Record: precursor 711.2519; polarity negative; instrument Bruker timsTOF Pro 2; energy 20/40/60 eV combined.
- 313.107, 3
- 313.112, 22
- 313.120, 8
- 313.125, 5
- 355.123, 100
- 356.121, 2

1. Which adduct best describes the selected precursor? [2M-H]-
2. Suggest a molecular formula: C17H22ClFN2O3
3. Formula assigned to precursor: C34H43Cl2F2N4O6-
4. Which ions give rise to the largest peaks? 313.112 C15H19ClFN2O2-
5. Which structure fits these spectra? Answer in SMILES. CC(=O)N(CC(=O)O)C1CCCN(Cc2ccc(F)cc2Cl)CC1
6. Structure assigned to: 2-(N-{1-[(2-chloro-4-fluorophenyl)methyl]azepan-4-yl}acetamido)acetic acid
